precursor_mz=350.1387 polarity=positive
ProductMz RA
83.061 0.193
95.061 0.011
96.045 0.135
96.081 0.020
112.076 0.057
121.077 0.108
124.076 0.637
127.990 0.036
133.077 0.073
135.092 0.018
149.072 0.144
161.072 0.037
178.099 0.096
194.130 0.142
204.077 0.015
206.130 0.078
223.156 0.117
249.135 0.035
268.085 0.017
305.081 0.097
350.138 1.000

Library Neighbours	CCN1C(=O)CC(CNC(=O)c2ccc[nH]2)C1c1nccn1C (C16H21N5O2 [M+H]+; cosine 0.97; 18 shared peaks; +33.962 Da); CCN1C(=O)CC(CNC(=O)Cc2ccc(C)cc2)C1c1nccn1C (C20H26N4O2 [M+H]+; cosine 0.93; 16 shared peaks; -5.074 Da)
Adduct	[M+H]+
Candidate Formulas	C11H17F2N7O4 (+1.2 ppm), C16H20ClN5O2 (+2.5 ppm), C15H21F2NO6 (-6.5 ppm), C11H22F3N3O4S (+8.9 ppm), C9H25FN5O4PS (-9.9 ppm); 72 CHNOPSFCl formulas within 10 ppm
Formula	C16H20ClN5O2
Groups	amide; lactam; imidazole; aryl chloride
Smiles	CCN1C(=O)CC(CNC(=O)c2cc(Cl)c[nH]2)C1c1nccn1C
Instrument	Bruker timsTOF Pro 2
Collision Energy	20/40/60 eV combined
Ccs	183.0
